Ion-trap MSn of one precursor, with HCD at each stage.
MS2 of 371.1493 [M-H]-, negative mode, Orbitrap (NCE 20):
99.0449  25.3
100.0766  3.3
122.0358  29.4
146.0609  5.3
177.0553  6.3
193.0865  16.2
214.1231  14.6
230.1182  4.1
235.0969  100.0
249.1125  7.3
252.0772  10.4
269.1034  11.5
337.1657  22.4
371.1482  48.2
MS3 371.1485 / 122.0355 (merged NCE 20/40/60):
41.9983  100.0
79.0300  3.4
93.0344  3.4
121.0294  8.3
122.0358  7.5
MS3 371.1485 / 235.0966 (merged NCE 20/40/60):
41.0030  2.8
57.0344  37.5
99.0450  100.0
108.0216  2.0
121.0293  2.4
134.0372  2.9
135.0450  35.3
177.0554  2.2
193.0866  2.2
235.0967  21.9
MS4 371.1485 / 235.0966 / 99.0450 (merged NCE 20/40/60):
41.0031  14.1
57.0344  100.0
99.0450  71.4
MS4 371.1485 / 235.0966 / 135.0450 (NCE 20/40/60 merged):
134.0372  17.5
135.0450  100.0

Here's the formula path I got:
C21H23O6-, minus C8H8O2 gives C13H15O4-, minus C8H8O2 gives C5H7O2-
C21H23O6-, minus C8H8O2 gives C13H15O4-, minus C5H8O2 gives C8H7O2-
{"formula": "C21H24O6", "class": "Phenylpropanoids and polyketides > Diarylheptanoids > Linear diarylheptanoids", "smiles": "C(=O)(CCc1ccc(O)c(OC)c1)CC(=O)CCc1ccc(O)c(OC)c1", "name": "Tetrahydrocurcumin", "reported_from": "Curcuma longa"}
